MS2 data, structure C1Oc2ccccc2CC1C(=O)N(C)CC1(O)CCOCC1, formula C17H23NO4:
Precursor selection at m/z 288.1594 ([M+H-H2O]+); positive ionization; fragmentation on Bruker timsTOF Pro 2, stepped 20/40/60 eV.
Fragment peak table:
80.0485:11 97.0647:15 105.0709:37 110.0974:16 128.1081:19 133.0656:11 258.1491:12 288.1595:100
CCS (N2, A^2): 168.7
